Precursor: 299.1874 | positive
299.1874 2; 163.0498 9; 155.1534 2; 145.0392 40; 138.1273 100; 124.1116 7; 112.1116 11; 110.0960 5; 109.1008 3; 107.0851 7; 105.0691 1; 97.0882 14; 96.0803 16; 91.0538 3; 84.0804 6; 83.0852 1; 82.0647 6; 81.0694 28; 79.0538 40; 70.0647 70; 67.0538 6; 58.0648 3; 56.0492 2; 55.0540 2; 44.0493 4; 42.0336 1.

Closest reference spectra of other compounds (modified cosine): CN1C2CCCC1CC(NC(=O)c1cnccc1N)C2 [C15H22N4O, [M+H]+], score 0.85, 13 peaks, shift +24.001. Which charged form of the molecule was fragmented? [M+H]+. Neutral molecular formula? C17H22N4O. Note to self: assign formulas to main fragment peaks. 145.0392 C8H5N2O+; 138.1273 C9H16N+; 81.0694 C6H9+; 79.0538 C6H7+; 70.0647 C4H8N+. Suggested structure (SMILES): CN1C2CCCC1CC(NC(=O)c1n[nH]c3ccccc13)C2. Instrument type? Orbitrap ID-X. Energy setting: 60% (normalized).
